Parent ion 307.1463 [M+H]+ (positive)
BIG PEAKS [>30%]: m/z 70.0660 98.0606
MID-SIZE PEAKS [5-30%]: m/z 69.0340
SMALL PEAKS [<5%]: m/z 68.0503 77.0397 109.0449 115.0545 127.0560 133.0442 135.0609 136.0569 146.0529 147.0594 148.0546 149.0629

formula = C16H19FN2O3
fragments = 148.0546 C9H7FN+, 133.0442 C9H6F+, 98.0606 C5H8NO+, 70.0660 C4H8N+, 69.0340 C4H5O+, 68.0503 C4H6N+
rdbe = 8
smiles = O=C1CCCN1CC(=O)N1CCOC(c2ccc(F)cc2)C1
instrument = Bruker timsTOF Pro 2
collision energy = 60 eV
ccs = 173.6
